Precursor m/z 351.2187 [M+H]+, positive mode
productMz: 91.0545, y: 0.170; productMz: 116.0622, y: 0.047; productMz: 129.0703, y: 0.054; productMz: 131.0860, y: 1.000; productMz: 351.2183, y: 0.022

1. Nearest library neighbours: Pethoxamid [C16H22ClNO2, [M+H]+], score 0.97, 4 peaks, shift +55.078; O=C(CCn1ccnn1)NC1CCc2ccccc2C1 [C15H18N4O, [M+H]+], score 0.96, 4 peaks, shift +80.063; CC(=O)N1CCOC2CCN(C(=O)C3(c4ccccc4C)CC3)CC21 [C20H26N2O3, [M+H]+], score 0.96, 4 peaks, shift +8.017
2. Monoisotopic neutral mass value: 350.2107
3. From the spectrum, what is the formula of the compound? C21H26N4O
4. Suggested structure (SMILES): Cc1ccc(N2CCCN(C(=O)C3(c4ccccc4C)CC3)CC2)nn1
5. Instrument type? Bruker timsTOF Pro 2
6. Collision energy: 40 eV
7. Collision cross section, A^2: 177.8
